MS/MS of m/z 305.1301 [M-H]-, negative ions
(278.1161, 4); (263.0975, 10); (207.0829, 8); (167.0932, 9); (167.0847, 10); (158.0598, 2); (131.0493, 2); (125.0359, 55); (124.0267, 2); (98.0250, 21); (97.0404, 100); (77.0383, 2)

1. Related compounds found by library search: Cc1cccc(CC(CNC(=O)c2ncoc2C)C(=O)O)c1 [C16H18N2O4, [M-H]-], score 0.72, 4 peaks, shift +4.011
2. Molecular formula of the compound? C19H18N2O2
3. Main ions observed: 207.0829 C15H11O-; 125.0359 C5H5N2O2-; 97.0404 C4H5N2O-
4. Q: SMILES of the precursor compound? Cc1oncc1NC(=O)CC(c1ccccc1)c1ccccc1
5. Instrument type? Bruker timsTOF Pro 2
6. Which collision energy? 40 eV
7. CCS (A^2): 176.5
